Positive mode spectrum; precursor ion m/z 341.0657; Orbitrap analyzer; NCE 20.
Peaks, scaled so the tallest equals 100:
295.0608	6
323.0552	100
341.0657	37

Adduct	[M+H]+
Neutral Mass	340.0583
Formula	C18H12O7
Precursor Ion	C18H13O7+
Neutral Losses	H2O (water) to 323.0552
Rdbe	13
Class	Benzopyrans / 1-benzopyrans
Name	Austocystin I
Smiles	COc1c2c(cc3oc4cccc(O)c4c(=O)c13)OC1OC=CC21O
